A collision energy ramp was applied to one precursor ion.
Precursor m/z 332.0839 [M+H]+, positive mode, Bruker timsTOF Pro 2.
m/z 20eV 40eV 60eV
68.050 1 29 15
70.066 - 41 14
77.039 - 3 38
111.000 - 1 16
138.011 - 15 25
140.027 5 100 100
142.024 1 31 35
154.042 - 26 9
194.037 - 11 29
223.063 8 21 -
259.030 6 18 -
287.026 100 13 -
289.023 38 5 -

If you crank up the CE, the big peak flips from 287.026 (C11H12ClN2O3S+) to 140.027 (C7H7ClN+).
Fragments	287.026 C11H12ClN2O3S+, 259.030 C10H12ClN2O2S+, 223.063 C11H12ClN2O+, 194.037 C10H9ClNO+, 154.042 C8H9ClN+, 140.027 C7H7ClN+, 138.011 C7H5ClN+, 111.000 C6H4Cl+
Formula	C13H18ClN3O3S
Smiles	c1cccc(Cl)c1N1CCC(N(C)S(=O)(=O)N(C)C)C1=O
